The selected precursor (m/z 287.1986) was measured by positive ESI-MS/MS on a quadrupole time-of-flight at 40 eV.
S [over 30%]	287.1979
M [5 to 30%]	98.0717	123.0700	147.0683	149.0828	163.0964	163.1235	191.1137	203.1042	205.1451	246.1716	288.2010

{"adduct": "[M+H]+", "formula": "C15H22N6", "smiles": "c1(N2CCCCCCC2)cc(-n2nc(C)cc2N)ncn1"}
